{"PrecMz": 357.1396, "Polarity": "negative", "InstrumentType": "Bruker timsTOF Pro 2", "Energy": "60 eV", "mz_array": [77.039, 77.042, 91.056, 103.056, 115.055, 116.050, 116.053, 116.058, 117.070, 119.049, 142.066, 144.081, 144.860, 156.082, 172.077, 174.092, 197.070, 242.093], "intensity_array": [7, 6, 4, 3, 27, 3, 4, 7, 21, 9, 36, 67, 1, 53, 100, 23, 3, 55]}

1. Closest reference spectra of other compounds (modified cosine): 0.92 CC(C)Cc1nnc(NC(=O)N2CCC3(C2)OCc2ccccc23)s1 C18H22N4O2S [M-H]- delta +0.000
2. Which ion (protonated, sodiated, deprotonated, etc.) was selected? [M-H]-
3. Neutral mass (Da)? 358.1463
4. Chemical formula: C18H22N4O2S
5. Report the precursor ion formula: C18H21N4O2S-
6. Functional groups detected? urea, benzene ring, pyrrolidine
7. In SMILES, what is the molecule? CCCCc1nnc(NC(=O)N2CCC3(C2)OCc2ccccc23)s1
8. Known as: N-(5-butyl-1,3,4-thiadiazol-2-yl)-3H-spiro[2-benzofuran-1,3'-pyrrolidine]-1'-carboxamide
